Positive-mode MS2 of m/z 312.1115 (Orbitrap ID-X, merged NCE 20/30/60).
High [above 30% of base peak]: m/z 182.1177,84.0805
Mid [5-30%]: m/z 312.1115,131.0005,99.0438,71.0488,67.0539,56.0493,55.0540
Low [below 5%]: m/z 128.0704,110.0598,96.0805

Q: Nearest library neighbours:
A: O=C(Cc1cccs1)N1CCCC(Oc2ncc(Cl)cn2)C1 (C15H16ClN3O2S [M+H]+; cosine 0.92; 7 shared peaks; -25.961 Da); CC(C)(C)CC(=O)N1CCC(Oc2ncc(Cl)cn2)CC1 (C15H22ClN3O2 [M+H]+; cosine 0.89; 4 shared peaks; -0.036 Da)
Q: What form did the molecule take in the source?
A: [M+H]+
Q: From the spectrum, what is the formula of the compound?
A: C14H18ClN3O3
Q: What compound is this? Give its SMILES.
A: O=C(C1CCCO1)N1CCC(Oc2ncc(Cl)cn2)CC1
